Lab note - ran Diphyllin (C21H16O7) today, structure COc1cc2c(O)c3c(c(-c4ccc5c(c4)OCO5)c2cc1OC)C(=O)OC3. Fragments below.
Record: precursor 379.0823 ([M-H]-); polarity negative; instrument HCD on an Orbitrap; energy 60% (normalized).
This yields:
219.0443	7
233.0599	6
247.0390	25
248.0832	11	C17H12O2-
249.0548	7
249.0911	6	C17H13O2-
258.0312	7	C17H6O3-
260.0470	14	C17H8O3-
261.0546	25	C17H9O3-
262.0625	7	C17H10O3-
273.0548	5	C18H9O3-
275.0341	39
276.0418	32	C17H8O4-
277.0497	14	C17H9O4-
289.0498	52	C18H9O4-
290.0576	14	C18H10O4-
291.0654	22	C18H11O4-
304.0367	100	C18H8O5-
305.0447	11	C18H9O5-
319.0602	43	C19H11O5-
